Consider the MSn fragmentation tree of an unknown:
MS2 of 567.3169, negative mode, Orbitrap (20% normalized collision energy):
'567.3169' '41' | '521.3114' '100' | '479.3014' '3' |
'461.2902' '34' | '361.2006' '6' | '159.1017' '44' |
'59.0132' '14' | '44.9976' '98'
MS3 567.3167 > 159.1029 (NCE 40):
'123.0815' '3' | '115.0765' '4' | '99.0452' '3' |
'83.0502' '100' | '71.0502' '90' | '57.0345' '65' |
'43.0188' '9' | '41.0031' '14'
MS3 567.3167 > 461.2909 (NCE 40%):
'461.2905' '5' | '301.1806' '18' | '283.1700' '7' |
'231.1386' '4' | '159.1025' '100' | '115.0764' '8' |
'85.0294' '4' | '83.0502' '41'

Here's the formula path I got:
C30H47O10- -(C22H32O7)-> C8H15O3-
C30H47O10- -(C3H6O4)-> C27H41O6-
State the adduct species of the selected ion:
[M+HCOO]-
What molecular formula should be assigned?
C29H46O8
Which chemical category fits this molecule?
Lipids and lipid-like molecules / Steroids and steroid derivatives
Tentative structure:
CC(=O)OC1CC2(C)C(CC1O)C(=O)C=C1C2CCC2(C)C(C(C)(O)C(O)CCC(C)(C)O)CCC12O
Compound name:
2-O-Acetyl-20-hydroxyecdysone
Most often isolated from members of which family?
Asteraceae
